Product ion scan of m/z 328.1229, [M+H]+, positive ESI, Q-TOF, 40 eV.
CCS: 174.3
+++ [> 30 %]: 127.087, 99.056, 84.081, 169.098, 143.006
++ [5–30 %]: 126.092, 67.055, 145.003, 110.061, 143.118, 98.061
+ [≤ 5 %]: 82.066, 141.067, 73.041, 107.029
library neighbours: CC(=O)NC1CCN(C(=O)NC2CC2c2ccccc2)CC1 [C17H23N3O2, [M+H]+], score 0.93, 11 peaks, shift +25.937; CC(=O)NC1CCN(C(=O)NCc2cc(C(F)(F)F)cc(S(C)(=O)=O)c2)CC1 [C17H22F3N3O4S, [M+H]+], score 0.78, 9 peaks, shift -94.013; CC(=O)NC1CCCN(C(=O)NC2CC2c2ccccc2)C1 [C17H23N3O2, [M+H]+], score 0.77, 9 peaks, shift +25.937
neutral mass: 327.1150
formula: C15H19ClFN3O2
fragments: 169.098 C8H13N2O2+; 143.006 C7H5ClF+; 127.087 C6H11N2O+; 99.056 C4H7N2O+; 84.081 C5H10N+
smiles: Clc1cc(CNC(=O)N2CCC(NC(C)=O)CC2)ccc1F
